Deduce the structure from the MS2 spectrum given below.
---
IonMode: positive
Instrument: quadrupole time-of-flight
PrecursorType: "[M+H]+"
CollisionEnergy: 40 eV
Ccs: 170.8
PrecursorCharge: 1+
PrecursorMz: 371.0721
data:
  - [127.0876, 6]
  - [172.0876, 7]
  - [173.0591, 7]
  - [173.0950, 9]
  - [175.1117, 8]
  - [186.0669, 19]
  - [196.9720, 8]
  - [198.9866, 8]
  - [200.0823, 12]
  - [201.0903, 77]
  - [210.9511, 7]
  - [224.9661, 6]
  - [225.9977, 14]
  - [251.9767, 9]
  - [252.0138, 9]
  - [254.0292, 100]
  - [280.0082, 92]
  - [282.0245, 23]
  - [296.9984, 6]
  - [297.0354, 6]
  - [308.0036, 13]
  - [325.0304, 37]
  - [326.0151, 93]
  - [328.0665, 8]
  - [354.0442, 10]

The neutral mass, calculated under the [M+H]+ assumption, is 371.0721 - 1.0073 = 370.0648 Da.
The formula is C14H19BrN4O3 (+2.1 ppm, RDBE 7).
Candidate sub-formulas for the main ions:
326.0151 C12H13BrN3O3+, loss of C2H7N
325.0304 C12H14BrN4O2+, loss of ethanol (C2H6O)
282.0245 C11H13BrN3O+, loss of C3H7NO2
280.0082 C11H11BrN3O+, loss of C3H9NO2
254.0292 C10H13BrN3+, loss of C4H7NO3
Proposed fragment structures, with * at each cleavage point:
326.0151 *OC(=O)c1nc(N2CCCN(C(*)=O)CC2)ccc1Br
325.0304 *C(=O)c1nc(N2CCCN(C(N)=O)CC2)ccc1Br
254.0292 *c1nc(N2CCCN(*)CC2)ccc1Br
Which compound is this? ethyl 3-bromo-6-(4-carbamoyl-1,4-diazepan-1-yl)pyridine-2-carboxylate, C14H19BrN4O3, SMILES CCOC(=O)c1nc(N2CCCN(C(N)=O)CC2)ccc1Br.
